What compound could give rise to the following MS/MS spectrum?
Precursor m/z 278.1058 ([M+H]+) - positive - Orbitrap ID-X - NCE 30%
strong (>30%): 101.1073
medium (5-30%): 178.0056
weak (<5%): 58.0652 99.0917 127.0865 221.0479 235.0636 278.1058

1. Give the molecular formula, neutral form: C14H16ClN3O
2. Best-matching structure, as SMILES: CN1CCN(C(=O)c2cc3cc(Cl)ccc3[nH]2)CC1
